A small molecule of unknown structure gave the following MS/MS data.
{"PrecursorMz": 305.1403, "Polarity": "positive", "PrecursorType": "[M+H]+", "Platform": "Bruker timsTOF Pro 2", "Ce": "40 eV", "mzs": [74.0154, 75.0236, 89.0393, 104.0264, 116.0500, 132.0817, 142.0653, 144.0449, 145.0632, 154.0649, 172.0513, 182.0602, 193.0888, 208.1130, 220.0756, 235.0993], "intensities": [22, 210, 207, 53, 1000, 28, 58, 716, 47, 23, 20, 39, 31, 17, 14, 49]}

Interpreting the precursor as [M+H]+ gives M = 305.1403 - 1.0073, i.e. 304.1330 Da.
35 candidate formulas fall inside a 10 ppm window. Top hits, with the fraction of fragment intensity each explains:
C15H17FN4O2 -1.7 ppm, 99%
C18H16N4O +2.0 ppm, 100%
C8H14F2N10O +3.3 ppm, 100%
The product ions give C18H16N4O and C8H14F2N10O the same support; formula: C18H16N4O (+2.0 ppm, RDBE 13).
So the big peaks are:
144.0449 C9H6NO+, loss of C9H11N3
142.0653 C10H8N+, loss of C8H9N3O
116.0500 C8H6N+, loss of C10H11N3O
89.0393 C7H5+, loss of C11H12N4O
75.0236 C6H3+, loss of C12H14N4O
Answer: C18H16N4O, N1(C(=O)c2cccc(-n3ccnn3)c2)CCc2c(C)cccc21
